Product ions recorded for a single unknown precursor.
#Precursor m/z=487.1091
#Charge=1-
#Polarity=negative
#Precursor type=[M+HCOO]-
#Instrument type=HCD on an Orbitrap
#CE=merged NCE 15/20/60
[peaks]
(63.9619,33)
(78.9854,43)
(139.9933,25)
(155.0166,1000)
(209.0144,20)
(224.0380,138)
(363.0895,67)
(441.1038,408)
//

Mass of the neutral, [M+HCOO]- basis: 487.1091 - 44.9982 = 442.1109 Da
155 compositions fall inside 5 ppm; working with C21H19FN4O4S (-0.5 ppm; RDBE 14).
Reading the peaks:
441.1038 C21H18FN4O4S-, loss of formic acid from the adduct (CH2O2)
224.0380 C10H10NO3S-, loss of C12H10FN3O3
155.0166 C7H7O2S-, loss of C15H13FN4O4
78.9854 CH3O2S-, loss of C21H17FN4O4
63.9619 O2S-, loss of C22H20FN4O4
Possible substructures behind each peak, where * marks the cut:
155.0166 *c1ccc(S(C)(=O)=O)cc1
78.9854 *S(C)(=O)=O
The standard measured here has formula C21H19FN4O4S and structure CC1(c2ccc(S(C)(=O)=O)cc2)NC(=O)N(Cc2ccn(-c3ccccc3F)n2)C1=O.
